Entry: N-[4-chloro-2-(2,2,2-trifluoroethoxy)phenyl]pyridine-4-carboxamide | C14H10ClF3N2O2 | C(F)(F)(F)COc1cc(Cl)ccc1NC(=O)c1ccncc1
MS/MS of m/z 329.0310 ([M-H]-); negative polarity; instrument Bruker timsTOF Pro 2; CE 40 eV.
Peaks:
strong (>30%): 167.986 [C7H3ClNO2-]
medium (5-30%): 135.996 [C7H3ClN-] 163.992
weak (<5%): 68.996 [CF3-] 79.000 [C2HF2O-] 132.010 [C7H2NO2-] 241.018 246.021 269.014 [C14H6ClN2O2-]
Ion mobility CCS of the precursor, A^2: 165.8
